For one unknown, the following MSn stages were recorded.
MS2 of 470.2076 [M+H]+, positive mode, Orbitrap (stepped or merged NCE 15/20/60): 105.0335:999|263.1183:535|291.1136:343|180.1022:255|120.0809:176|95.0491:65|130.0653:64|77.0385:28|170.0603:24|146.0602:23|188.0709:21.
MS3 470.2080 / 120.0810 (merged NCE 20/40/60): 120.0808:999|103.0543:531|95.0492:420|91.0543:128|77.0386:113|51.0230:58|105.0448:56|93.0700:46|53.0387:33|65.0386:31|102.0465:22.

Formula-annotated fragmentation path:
C28H28N3O4+, minus C20H18N2O4 gives C8H10N+
formula: C28H27N3O4
smiles: COC(=O)C(Cc1ccccc1)NC(=O)C(Cc1c[nH]c2ccccc12)NC(=O)c1ccccc1
